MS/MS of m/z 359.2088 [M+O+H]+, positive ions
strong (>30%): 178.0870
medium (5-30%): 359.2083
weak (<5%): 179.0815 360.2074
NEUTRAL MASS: 342.2056
FORMULA: C19H26N4O2
FRAGMENTS: 178.0870 C10H12NO2+
SMILES: C1(C)=CCN(C(=O)C2CCC(=O)N(C3CC3)C2c2ccnn2C)CC1
INSTRUMENT: Bruker timsTOF Pro 2
COLLISION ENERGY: 20 eV
CCS: 193.1
